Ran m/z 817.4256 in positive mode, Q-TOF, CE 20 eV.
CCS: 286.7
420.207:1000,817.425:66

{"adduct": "[2M+Na]+", "formula": "C20H29F2N3O3"}
